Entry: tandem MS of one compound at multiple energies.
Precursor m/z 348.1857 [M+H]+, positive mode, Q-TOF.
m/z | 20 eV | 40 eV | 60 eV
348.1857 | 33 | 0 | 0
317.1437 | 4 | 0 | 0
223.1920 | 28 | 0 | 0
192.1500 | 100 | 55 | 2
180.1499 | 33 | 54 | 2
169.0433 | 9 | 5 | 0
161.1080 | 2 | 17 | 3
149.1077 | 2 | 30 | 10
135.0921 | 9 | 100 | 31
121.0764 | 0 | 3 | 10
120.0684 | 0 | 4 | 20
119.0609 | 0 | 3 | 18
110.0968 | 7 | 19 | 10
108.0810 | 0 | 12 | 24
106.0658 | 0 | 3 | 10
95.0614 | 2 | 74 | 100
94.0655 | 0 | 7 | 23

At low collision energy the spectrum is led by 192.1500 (C11H18N3+); at high energy, 95.0614 (C5H7N2+) takes over.
Fragments: 223.1920 C12H23N4+, 192.1500 C11H18N3+, 180.1499 C10H18N3+, 161.1080 C10H13N2+, 149.1077 C9H13N2+, 135.0921 C8H11N2+, 120.0684 C7H8N2+, 119.0609 C7H7N2+
Formula: C17H25N5OS
Smiles: CN(CC1CCCN(C)C1c1cnn(C)c1)C(=O)Nc1ccsc1
